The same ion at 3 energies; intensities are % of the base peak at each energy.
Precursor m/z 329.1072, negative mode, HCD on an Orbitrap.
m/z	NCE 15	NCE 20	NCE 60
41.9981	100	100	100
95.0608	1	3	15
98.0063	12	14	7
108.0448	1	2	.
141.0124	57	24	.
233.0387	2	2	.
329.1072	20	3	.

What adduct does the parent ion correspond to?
[M-H]-
Major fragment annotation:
141.0124 C5H5N2OS-, 98.0063 C4H4NS-, 95.0608 C5H7N2-, 41.9981 CNO-
Determine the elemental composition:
C16H18N4O2S
Compound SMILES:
Cc1cc(C)n(C(CNC(=O)Nc2cccs2)c2ccco2)n1
